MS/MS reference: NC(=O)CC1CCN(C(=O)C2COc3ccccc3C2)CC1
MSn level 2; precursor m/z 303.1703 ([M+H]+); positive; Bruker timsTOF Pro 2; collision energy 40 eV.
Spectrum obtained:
[
77.0384: 5 <C6H5+>
79.0542: 6 <C6H7+>
82.0652: 53 <C5H8N+>
83.0493: 10 <C5H7O+>
91.0544: 2 <C7H7+>
103.0546: 5 <C8H7+>
105.0702: 83 <C8H9+>
109.0650: 3 <C7H9O+>
115.0544: 2 <C9H7+>
125.1083: 4 <C7H13N2+>
126.0921: 100 <C7H12NO+>
133.0656: 87 <C9H9O+>
143.1185: 33 <C7H15N2O+>
]
